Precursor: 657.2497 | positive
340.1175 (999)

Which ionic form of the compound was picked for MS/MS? [2M+Na]+. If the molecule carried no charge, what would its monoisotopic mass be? 317.1295. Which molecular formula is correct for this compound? C17H20ClN3O. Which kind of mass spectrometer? Bruker timsTOF Pro 2. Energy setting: 60 eV. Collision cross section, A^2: 233.2.
